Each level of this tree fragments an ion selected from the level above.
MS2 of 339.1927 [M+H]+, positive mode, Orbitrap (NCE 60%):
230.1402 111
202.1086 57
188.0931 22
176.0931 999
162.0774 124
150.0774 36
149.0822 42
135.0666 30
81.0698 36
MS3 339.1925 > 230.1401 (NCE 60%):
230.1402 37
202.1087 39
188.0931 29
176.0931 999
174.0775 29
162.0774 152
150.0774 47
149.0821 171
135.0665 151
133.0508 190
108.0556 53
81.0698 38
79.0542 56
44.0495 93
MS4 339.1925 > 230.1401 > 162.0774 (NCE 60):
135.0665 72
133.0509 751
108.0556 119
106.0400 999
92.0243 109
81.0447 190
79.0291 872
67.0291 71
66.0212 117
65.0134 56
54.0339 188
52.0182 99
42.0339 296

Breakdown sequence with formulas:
C18H23N6O+ -(C6H7NO)-> C12H16N5+ -(C5H8)-> C7H8N5+
1. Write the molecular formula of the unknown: C18H22N6O
2. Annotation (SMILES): C1CCN(c2ncnc3c2ncn3C)CC1COc1cccc(C)n1
